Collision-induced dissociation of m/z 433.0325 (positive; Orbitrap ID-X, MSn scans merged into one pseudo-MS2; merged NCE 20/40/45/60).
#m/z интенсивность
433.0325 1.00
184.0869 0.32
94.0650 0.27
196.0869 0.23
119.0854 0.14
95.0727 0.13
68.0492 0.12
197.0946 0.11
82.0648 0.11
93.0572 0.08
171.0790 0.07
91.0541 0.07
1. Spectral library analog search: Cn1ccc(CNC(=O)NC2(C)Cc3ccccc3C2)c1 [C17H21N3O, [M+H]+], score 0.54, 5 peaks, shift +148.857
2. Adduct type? [M+H]+
3. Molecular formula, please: C18H17BrN4O2S
4. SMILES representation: N#Cc1ccc(N2CC3CN(S(=O)(=O)c4ccccc4Br)CC3C2)nc1
